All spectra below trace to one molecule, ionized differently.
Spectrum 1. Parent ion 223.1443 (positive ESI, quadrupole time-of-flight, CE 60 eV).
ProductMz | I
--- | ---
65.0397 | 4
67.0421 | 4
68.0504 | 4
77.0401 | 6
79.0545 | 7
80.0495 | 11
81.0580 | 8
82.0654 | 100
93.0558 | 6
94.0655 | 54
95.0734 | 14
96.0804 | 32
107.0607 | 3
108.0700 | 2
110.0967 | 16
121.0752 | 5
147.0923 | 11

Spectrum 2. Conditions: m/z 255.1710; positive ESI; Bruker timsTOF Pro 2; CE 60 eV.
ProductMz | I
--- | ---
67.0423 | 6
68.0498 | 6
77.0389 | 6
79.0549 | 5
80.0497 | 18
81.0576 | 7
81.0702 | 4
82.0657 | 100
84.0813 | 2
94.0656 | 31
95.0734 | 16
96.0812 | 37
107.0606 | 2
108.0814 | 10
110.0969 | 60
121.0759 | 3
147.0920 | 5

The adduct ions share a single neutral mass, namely 254.1632 from 223.1443 as [M+H-CH3OH]+; 254.1637 from 255.1710 as [M+H]+.
formula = C13H22N2O3
fragments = from the [M+H-CH3OH]+ precursor, 110.0967 C7H12N+, 96.0804 C6H10N+, 95.0734 C6H9N+, 94.0655 C6H8N+, 82.0654 C5H8N+
smiles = COCc1cc(CN2CCCC(C)(OC)C2)no1
